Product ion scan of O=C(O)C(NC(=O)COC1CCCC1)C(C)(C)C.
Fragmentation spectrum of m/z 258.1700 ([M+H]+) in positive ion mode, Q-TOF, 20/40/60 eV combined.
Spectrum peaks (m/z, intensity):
212.1641	10
190.1093	5
181.0899	6
173.0990	6
172.0981	6
169.0846	4
144.1029	100
143.0738	5
135.0528	3
98.0979	5
86.0961	61
74.0588	4
71.0721	3
70.0661	6
69.0682	3
